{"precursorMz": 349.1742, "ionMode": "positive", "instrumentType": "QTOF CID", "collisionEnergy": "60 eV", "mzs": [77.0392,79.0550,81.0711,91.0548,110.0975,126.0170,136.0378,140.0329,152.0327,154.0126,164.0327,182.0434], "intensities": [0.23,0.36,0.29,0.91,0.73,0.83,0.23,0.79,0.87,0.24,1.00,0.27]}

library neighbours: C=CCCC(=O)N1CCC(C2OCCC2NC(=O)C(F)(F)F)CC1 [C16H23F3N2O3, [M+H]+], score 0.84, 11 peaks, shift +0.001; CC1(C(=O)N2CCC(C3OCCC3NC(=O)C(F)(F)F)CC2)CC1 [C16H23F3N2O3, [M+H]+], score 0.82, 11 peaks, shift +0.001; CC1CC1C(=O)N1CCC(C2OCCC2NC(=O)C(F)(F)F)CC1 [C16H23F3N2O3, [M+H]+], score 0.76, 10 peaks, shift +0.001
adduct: [M+H]+
neutral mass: 348.1661
candidate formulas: C16H23F3N2O3 (+2.4 ppm), C10H26ClFN6O4 (-5.4 ppm), C9H20F4N8O2 (+6.9 ppm); 56 CHNOPSFCl formulas within 10 ppm
formula: C16H23F3N2O3
fragments: 182.0434 C6H7F3NO2+, 164.0327 C6H5F3NO+, 154.0126 C4H3F3NO2+, 152.0327 C5H5F3NO+, 140.0329 C4H5F3NO+, 126.0170 C3H3F3NO+, 110.0975 C7H12N+, 81.0711 C6H9+
rdbe: 5
name: rac-N-[(2R,3S)-2-[1-(2-cyclopropylacetyl)piperidin-4-yl]oxolan-3-yl]-2,2,2-trifluoroacetamide
smiles: O=C(CC1CC1)N1CCC(C2OCCC2NC(=O)C(F)(F)F)CC1
